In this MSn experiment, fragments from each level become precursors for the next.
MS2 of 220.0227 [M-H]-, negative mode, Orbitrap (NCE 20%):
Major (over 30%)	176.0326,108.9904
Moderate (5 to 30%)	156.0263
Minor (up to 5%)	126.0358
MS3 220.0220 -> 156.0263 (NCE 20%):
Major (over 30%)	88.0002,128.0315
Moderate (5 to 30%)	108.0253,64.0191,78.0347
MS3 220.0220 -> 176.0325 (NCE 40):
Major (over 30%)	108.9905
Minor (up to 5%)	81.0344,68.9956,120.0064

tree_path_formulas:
C8H5F3NO3- -(CHFO2)-> C7H4F2NO-
C8H5F3NO3- -(CO2)-> C7H5F3NO-
{"formula": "C8H6F3NO3", "smiles": "O=C(O)c1oc(C2CC2)nc1C(F)(F)F"}
